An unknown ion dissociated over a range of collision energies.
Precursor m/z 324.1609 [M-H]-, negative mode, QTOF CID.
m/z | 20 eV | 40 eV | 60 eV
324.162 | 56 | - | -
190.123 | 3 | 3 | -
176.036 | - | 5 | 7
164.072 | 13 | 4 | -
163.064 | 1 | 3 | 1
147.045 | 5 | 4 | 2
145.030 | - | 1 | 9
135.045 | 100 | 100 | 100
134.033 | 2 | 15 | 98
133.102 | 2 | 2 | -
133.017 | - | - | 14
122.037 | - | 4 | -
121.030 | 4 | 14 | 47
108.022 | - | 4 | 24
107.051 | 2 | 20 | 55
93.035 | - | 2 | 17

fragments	164.072 C9H10NO2-, 135.045 C8H7O2-, 133.017 C7H3NO2-, 121.030 C7H5O2-, 108.022 C6H4O2-, 107.051 C7H7O-, 93.035 C6H5O-
formula	C20H23NO3
smiles	CCCC(C(=O)N1CCOc2ccc(O)cc2C1)c1ccccc1
